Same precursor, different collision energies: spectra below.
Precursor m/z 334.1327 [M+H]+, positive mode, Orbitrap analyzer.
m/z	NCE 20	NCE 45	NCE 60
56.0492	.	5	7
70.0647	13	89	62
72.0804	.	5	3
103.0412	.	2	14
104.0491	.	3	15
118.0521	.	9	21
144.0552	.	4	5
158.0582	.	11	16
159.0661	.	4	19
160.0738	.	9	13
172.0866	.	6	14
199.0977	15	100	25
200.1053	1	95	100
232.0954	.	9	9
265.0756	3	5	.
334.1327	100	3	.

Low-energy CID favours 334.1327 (C15H20N5O2S+), whereas high-energy CID favours 200.1053 (C11H12N4+).
1. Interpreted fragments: 200.1053 C11H12N4+, 199.0977 C11H11N4+, 160.0738 C8H8N4+, 159.0661 C8H7N4+, 158.0582 C8H6N4+, 70.0647 C4H8N+
2. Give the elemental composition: C15H19N5O2S
3. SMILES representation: C=CCNc1n[nH]c(-c2cccc(S(=O)(=O)N3CCCC3)c2)n1
